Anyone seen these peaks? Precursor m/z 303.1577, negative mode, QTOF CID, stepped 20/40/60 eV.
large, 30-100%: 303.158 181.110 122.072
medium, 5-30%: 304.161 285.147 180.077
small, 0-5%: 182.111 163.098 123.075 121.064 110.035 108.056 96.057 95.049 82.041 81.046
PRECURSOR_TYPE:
[M-H]-
Top-ranked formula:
C14H20N6O2
Top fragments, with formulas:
285.147 C14H17N6O-, 181.110 C8H13N4O-, 180.077 C8H10N3O2-, 163.098 C8H11N4-, 122.072 C6H8N3-
Neutral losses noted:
H2O (water) to 285.147
Degrees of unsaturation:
8
Putative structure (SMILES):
C1CC(CNC(=O)Cn2nccc2C)OC1c1nc(C)n[nH]1
